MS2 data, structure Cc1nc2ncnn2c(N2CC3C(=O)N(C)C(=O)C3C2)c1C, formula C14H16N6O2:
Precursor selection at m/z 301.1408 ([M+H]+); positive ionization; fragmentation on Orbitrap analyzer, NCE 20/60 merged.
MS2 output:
301.1409:999[C14H17N6O2+] 176.0931:169[C8H10N5+] 109.0508:57 81.0446:47 174.1027:37 122.0712:34 149.0822:25[C7H9N4+] 157.0761:22 162.1027:21
